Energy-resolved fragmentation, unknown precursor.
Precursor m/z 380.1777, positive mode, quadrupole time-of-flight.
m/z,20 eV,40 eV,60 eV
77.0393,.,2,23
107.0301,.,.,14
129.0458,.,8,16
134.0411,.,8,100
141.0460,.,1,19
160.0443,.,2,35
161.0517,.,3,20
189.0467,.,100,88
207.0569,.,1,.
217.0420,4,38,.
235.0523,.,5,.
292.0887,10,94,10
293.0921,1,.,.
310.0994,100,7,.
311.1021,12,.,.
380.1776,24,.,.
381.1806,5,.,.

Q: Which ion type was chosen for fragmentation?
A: [M+H]+
Q: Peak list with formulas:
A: 310.0994 C17H13FN3O2+; 292.0887 C17H11FN3O+; 217.0420 C11H6FN2O2+; 189.0467 C10H6FN2O+; 161.0517 C9H6FN2+; 160.0443 C9H5FN2+
Q: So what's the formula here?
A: C22H22FN3O2
Q: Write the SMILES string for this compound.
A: CC(C)C(C)N(C(=O)c1nn(-c2ccc(F)cc2)ccc1=O)c1ccccc1
